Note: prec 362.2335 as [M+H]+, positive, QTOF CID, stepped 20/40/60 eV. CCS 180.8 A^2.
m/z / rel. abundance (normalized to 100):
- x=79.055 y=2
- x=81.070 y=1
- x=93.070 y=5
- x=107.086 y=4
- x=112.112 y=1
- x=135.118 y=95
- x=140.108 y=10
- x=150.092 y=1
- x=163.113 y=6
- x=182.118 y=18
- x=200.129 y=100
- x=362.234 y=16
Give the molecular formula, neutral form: C21H31NO4
SMILES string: COC(=O)C1CC2C(CCC(C)N2C(=O)C2C3CC4CC(C3)CC2C4)O1
